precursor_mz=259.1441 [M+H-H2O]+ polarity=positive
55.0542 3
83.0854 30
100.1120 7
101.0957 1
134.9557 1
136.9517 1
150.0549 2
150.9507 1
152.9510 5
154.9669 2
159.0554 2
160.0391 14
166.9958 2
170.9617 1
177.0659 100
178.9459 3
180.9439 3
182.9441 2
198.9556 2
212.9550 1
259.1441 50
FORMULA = C15H20N2O3
FRAGMENTS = 177.0659 C9H9N2O2+; 160.0391 C9H6NO2+; 100.1120 C6H14N+; 83.0854 C6H11+; 55.0542 C4H7+
GROUPS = amide, alcohol, benzene ring
SMILES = CC(C)(O)C(C)(C)NC(=O)Cc1noc2ccccc12
INSTRUMENT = Orbitrap ID-X
COLLISION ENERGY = NCE 20
